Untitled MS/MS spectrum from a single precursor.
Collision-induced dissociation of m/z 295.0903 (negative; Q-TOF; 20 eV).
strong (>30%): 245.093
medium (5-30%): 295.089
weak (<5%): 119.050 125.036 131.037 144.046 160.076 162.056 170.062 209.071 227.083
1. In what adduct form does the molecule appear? [M-H]-
2. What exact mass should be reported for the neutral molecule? 296.0972
3. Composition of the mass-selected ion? C14H13F2N2O3-
4. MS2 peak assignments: 245.093 C13H13N2O3-; 125.036 C5H5N2O2-; 119.050 C8H7O-
5. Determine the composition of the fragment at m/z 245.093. C13H13N2O3-
6. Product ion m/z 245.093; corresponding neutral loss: CF2
7. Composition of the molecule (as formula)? C14H14F2N2O3
8. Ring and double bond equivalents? 8
9. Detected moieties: amide; benzene ring
10. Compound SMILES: Cc1cc(C(=O)NCCc2ccccc2OC(F)F)on1
